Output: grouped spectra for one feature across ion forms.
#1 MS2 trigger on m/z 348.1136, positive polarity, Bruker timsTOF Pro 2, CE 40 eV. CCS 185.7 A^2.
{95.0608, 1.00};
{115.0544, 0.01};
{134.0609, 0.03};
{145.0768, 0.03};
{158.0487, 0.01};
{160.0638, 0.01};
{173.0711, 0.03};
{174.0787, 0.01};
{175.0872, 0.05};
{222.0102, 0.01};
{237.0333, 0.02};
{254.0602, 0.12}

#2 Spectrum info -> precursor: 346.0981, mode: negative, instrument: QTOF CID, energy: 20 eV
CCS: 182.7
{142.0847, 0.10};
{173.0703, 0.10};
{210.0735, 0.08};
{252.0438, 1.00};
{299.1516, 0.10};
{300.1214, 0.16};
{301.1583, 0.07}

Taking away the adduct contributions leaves 347.1063 from 348.1136 as [M+H]+; 347.1054 from 346.0981 as [M-H]-.
FORMULA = C15H17N5O3S
FRAGMENTS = from the [M-H]- precursor, 252.0438 C10H10N3O3S-
SMILES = COc1ccccc1-n1cc(S(=O)(=O)NC(C)c2ncc[nH]2)cn1
NAME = N-[1-(1H-imidazol-2-yl)ethyl]-1-(2-methoxyphenyl)-1H-pyrazole-4-sulfonamide
